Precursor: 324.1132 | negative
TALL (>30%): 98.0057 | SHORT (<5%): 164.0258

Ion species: [M+HCOO]-
Formula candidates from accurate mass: C12H17N5OS (-1.4 ppm), C7H17F4N5S (+3.3 ppm), C10H22N3O2PS (-7.3 ppm), C17H14FN3 (-7.8 ppm); 21 CHNOPSFCl formulas within 10 ppm
Molecular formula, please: C12H17N5OS
What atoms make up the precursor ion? C13H18N5O3S-
Which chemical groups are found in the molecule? urea; pyrazole; thiazole
SMILES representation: CCc1nn(C)cc1NC(=O)NCc1nc(C)cs1
Assigned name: 3-(3-ethyl-1-methyl-1H-pyrazol-4-yl)-1-[(4-methyl-1,3-thiazol-2-yl)methyl]urea
Which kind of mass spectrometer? Bruker timsTOF Pro 2
CE: 40 eV
CCS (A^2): 194.9
